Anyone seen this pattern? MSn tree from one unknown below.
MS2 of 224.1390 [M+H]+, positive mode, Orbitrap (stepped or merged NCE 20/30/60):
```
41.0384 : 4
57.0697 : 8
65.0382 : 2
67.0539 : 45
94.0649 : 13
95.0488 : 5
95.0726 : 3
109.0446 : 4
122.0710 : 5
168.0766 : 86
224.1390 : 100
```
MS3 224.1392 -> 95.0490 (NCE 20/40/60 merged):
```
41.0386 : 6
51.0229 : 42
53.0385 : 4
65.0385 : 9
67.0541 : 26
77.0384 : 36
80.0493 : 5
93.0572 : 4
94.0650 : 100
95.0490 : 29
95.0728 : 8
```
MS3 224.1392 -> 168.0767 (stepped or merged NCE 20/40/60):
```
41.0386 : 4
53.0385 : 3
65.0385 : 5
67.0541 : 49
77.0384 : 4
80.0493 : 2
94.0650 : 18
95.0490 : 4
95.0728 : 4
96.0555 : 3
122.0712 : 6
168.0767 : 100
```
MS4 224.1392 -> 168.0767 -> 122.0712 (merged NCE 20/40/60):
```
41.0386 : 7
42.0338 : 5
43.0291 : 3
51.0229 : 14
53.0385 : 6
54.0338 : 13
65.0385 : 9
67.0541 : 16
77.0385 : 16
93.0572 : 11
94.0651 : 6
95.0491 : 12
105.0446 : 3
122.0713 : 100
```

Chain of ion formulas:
C11H18N3O2+ -(C4H8)-> C7H10N3O2+ -(CH2O2)-> C6H8N3+
Formula	C11H17N3O2
Smiles	CC(C)Cn1nnc2c1CC(C(=O)O)CC2
